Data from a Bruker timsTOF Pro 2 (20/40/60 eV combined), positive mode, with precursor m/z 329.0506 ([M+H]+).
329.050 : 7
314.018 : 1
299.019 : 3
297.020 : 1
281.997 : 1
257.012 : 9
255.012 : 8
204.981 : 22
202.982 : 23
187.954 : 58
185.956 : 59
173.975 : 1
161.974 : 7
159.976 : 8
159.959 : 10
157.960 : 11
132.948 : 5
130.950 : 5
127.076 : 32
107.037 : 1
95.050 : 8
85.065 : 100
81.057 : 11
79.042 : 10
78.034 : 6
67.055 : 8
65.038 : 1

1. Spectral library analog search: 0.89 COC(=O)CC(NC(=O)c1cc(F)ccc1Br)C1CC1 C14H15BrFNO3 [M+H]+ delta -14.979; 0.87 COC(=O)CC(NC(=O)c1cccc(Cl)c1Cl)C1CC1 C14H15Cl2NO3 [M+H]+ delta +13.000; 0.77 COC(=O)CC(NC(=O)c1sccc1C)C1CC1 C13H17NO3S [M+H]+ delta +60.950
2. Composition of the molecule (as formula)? C13H17BrN2O3
3. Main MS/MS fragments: 255.012 C10H12BrN2O+; 202.982 C6H8BrN2O+; 185.956 C6H5BrNO+; 157.960 C5H5BrN+; 127.076 C7H11O2+; 85.065 C5H9O+; 81.057 C5H7N+; 79.042 C5H5N+
4. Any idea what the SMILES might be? c1c(Br)cn(C)c1C(=O)NC(CC(=O)OC)C1CC1
